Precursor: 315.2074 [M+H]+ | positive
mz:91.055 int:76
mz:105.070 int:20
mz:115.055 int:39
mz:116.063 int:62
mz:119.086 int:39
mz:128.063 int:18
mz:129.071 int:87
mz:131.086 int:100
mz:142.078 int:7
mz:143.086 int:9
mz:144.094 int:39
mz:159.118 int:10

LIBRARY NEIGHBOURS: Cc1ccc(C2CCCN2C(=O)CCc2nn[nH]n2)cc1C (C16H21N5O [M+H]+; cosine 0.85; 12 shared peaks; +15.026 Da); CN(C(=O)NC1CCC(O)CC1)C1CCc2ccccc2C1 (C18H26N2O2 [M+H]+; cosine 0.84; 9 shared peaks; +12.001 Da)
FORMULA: C19H26N2O2
FRAGMENTS: 144.094 C11H12+, 131.086 C10H11+, 129.071 C10H9+, 119.086 C9H11+, 116.063 C9H8+, 115.055 C9H7+, 105.070 C8H9+, 91.055 C7H7+
SMILES: C(N)(=O)C1CCN(C(=O)C2(c3cc(C)cc(C)c3)CCC2)CC1
INSTRUMENT: Bruker timsTOF Pro 2
COLLISION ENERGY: 60 eV
CCS: 177.7
